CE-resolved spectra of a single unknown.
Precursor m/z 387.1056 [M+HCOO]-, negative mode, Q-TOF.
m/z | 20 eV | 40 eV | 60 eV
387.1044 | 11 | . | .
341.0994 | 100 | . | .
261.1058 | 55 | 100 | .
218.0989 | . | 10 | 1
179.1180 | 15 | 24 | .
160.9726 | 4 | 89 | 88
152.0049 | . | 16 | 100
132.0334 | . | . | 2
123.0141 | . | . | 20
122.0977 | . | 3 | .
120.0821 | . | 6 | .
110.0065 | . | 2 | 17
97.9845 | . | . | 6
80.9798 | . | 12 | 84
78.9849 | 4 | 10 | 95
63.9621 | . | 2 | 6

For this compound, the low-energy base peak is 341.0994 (C15H21N2O3S2-) and the high-energy base peak is 152.0049 (C6H4N2OS-).
{"fragments": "341.0994 C15H21N2O3S2-; 261.1058 C14H17N2OS-; 179.1180 C10H15N2O-; 160.9726 C5H5O2S2-; 152.0049 C6H4N2OS-; 110.0065 C5H4NS-; 80.9798 C4HS-; 78.9849 CH3O2S-", "formula": "C15H22N2O3S2", "smiles": "CS(=O)(=O)c1ccc(CNC(=O)NCC2CCCC23CC3)s1"}
